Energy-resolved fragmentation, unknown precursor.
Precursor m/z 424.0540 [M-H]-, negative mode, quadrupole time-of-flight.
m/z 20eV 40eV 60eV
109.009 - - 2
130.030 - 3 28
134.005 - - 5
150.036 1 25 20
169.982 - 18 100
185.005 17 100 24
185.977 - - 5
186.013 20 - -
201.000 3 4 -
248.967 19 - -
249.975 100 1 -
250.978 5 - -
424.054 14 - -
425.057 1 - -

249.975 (C8H6ClFNO3S-) dominates at low energy and 169.982 (C7H2ClFNO-) at high energy.
Formula: C18H17ClFN3O4S
Smiles: CC(=O)Nc1cc(F)c(S(=O)(=O)N2c3ccccc3NC(=O)C2(C)C)cc1Cl
